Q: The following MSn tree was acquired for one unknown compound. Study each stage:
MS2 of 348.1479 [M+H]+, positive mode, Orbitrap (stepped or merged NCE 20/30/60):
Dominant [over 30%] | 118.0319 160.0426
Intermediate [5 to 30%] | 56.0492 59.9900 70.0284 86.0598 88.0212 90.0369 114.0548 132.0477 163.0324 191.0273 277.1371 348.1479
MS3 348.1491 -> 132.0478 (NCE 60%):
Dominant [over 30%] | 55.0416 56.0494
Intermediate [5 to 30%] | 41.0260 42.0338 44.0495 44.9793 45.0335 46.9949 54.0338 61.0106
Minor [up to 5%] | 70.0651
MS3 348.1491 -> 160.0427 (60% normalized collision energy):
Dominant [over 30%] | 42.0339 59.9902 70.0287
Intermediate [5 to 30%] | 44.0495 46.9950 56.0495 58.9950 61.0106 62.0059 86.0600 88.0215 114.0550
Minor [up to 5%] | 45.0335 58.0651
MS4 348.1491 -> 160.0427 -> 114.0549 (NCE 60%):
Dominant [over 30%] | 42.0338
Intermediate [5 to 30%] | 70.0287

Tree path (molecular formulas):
C16H22N5O2S+ -(C11H12N4O)-> C5H10NOS+
C16H22N5O2S+ -(C10H12N4)-> C6H10NO2S+ -(CH2S)-> C5H8NO2+
Which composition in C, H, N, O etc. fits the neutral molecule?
C16H21N5O2S
Putative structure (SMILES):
CC(C)c1ccc(-n2nnnc2SCC(=O)N2CCOCC2)cc1
